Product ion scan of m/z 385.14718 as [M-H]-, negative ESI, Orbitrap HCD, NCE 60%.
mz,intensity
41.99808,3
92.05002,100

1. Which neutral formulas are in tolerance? C23H19FN4O (+0.4 ppm), C16H27N4O3PS (+0.8 ppm), C12H24F2N6O4S (-0.8 ppm), C10H27ClN10S2 (-1.4 ppm); 59 CHNOPSFCl formulas within 5 ppm
2. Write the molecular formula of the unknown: C23H19FN4O
3. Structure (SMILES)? O=C(Cc1cccnc1)NCc1cn(-c2ccccc2)nc1-c1ccc(F)cc1
